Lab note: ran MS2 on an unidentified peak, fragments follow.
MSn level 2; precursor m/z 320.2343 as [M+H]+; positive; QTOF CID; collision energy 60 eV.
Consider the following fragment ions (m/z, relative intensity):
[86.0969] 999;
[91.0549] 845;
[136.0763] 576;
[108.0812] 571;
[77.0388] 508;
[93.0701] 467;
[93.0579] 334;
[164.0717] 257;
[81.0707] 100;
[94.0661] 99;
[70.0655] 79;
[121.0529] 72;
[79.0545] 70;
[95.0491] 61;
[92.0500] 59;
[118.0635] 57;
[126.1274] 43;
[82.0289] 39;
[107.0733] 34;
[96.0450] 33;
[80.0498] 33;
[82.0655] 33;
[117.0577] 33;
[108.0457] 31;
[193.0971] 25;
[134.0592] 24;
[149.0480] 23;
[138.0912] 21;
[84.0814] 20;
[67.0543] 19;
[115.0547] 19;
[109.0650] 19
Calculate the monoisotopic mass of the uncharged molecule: 319.2260
Looking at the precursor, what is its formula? C18H30N3O2+
Which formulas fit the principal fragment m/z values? 136.0763 C8H10NO+, 108.0812 C7H10N+, 93.0701 C7H9+, 93.0579 C6H7N+, 86.0969 C5H12N+
m/z 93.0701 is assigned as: C7H9+
If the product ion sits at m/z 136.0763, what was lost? C10H20N2O
Any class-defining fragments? 70.0655 = pyrrolinium (proline/pyrrolidine immonium)
Anyone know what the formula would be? C18H29N3O2
What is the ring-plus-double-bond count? 6
Moieties: amide; phenol; tertiary amine; pyridine; pyrrolidine
Give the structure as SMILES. CCN(CC)CC1CCN(C(=O)c2cc(O)nc(C(C)C)c2)C1
